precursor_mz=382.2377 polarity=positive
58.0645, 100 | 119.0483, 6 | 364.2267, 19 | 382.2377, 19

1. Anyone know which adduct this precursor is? [M+H]+
2. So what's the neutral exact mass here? 381.2304
3. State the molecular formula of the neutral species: C24H31NO3
4. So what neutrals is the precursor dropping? H2O (water) to 364.2267
5. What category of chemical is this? Phenylpropanoids and polyketides > Depsides and depsidones
6. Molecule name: Ansofaxine
7. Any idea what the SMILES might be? Cc1ccc(C(=O)Oc2ccc(C(CN(C)C)C3(O)CCCCC3)cc2)cc1
8. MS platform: Orbitrap ID-X
9. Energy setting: NCE 20
